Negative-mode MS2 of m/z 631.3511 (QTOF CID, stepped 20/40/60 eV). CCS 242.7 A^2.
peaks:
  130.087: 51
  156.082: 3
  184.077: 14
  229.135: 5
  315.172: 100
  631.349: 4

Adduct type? [2M-H]-. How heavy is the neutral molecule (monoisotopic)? 316.1787. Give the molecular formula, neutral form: C18H24N2O3. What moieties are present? carboxylic acid; amide; benzene ring; indole. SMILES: CCc1cccc2c(CC(=O)N(CC)CC(C)C(=O)O)c[nH]c12.
